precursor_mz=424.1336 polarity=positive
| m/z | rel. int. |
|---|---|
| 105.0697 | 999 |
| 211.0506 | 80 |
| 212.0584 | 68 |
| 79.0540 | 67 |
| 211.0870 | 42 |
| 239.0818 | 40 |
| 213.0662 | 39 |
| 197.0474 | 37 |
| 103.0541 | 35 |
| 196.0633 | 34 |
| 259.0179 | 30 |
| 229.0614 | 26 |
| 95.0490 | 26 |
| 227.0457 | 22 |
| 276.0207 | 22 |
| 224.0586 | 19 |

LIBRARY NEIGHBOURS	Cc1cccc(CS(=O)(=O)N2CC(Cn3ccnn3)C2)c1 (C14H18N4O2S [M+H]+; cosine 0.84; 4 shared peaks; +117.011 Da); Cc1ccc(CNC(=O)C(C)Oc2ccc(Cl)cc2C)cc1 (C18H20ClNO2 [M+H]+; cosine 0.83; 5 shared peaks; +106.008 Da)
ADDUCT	[M+H]+
NEUTRAL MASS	423.1253
CANDIDATE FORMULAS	C22H27ClFNS2 (+1.4 ppm), C12H28ClFN5O4PS (-2.1 ppm), C22H21N3O4S (+2.5 ppm), C17H27FNO6PS (-4.1 ppm), C13H27ClFN3O7S (+5.0 ppm); 98 CHNOPSFCl formulas within 5 ppm
FORMULA	C22H21N3O4S
SMILES	CCN1C(=O)c2cc(S(=O)(=O)NCc3cccc(C)c3)ccc2Oc2cccnc21
INSTRUMENT	Orbitrap ID-X
COLLISION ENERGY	NCE 60%
